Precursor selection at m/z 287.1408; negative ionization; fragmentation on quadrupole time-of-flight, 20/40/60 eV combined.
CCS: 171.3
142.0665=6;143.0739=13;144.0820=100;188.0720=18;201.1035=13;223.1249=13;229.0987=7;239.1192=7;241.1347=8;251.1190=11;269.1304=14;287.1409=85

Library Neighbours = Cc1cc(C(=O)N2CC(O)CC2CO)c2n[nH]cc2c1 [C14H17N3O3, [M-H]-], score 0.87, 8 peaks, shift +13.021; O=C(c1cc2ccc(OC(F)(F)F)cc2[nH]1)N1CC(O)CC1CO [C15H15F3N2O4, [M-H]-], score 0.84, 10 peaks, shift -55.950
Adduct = [M-H]-
Neutral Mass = 288.1474
Candidate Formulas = C11H23F3N2OS (-0.8 ppm), C16H20N2O3 (+2.4 ppm), C14H22F2N2S (+3.1 ppm), C16H20F4 (-7.1 ppm); 20 CHNOPSFCl formulas within 10 ppm
Formula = C16H20N2O3
Fragments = 269.1304 C16H17N2O2-; 251.1190 C16H15N2O-; 241.1347 C15H17N2O-; 239.1192 C15H15N2O-; 223.1249 C15H15N2-; 201.1035 C12H13N2O-; 144.0820 C10H10N-; 143.0739 C10H9N-
Smiles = Cc1ccc2[nH]c(C(=O)N3CC(O)CC3CO)cc2c1C
